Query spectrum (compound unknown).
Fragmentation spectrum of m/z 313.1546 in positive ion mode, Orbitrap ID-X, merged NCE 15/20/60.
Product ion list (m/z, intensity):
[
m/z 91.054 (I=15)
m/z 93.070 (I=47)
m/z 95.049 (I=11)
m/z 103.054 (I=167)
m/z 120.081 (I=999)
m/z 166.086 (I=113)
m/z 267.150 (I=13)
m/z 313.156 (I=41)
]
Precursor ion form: [M+H]+
Top-ranked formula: C18H20N2O3
What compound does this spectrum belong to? H-phe-phe-oh
Translate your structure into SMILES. NC(Cc1ccccc1)C(=O)NC(Cc1ccccc1)C(=O)O
